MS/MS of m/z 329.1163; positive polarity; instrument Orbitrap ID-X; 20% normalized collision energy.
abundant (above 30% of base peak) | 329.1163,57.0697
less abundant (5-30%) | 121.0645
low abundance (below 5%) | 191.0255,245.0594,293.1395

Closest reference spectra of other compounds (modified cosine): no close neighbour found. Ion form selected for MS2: [M+H]+. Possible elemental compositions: C12H22F2N2O2S2 (-0.2 ppm), C17H17ClN4O (-0.2 ppm), C10H16F4N6S (-0.9 ppm), C13H26FO2PS2 (-1.7 ppm), C14H18ClFN4O2 (-3.7 ppm); 33 CHNOPSFCl formulas within 5 ppm. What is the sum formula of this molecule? C17H17ClN4O. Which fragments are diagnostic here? 57.0697 = butyl cation. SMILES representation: CC(C)(C)C(=O)Nc1cc2nn(-c3ccccc3)nc2cc1Cl.
